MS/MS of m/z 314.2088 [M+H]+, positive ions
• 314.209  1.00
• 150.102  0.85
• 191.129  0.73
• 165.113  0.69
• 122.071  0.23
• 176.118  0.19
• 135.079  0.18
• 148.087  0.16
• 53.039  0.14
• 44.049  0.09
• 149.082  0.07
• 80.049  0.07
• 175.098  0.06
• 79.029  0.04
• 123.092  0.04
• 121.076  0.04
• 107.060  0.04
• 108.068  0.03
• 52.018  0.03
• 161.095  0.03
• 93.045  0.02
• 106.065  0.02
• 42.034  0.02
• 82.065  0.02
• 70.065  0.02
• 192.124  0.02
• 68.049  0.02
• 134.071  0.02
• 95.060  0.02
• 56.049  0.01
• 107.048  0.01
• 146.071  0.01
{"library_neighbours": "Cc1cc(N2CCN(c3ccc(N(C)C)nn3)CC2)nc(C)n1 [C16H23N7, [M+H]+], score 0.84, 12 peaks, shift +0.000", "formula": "C16H23N7", "fragments": "191.129 C10H15N4+, 165.113 C8H13N4+, 150.102 C8H12N3+", "smiles": "N1(c2cc(CC)ncn2)CCN(c2ccc(N(C)C)nn2)CC1", "instrument": "Orbitrap ID-X, MSn scans merged into one pseudo-MS2", "collision_energy": "stepped or merged NCE 20/40/45/60"}
